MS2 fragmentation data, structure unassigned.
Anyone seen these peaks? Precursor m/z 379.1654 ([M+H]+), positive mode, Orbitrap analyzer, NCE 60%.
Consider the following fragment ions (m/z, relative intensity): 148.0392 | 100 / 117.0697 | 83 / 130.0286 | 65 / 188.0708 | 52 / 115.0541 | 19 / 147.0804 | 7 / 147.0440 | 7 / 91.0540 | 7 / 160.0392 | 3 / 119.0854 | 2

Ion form [M+H]+; neutral M computed as 379.1654 - 1.0073 = 378.1581.
5 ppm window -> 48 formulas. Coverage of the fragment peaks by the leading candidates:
C22H22N2O4 +0.4 ppm, 100%
C15H22N8O2S -1.4 ppm, 100%
C19H23FN2O5 -2.6 ppm, 100%
C17H23ClN6O2 +2.7 ppm, 100%
C16H23N6O3P +3.2 ppm, 100%
Tied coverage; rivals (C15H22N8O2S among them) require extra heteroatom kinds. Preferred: C22H22N2O4, +0.4 ppm, RDBE 13.
Diagnostic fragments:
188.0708 C11H10NO2+, loss of C11H13NO2
160.0392 C9H6NO2+, loss of C13H17NO2
148.0392 C8H6NO2+, loss of C14H17NO2
147.0804 C10H11O+, loss of C12H12N2O3
147.0440 C9H7O2+, loss of C13H16N2O2
130.0286 C8H4NO+, loss of C14H19NO3
117.0697 C9H9+, loss of C13H14N2O4
115.0541 C9H7+, loss of C13H16N2O4
91.0540 C7H7+, loss of C15H16N2O4; benzyl/tropylium
The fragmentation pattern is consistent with CC(C)(C(=O)NCc1cccc2c1CCOC2)N1C(=O)c2ccccc2C1=O, formula C22H22N2O4.
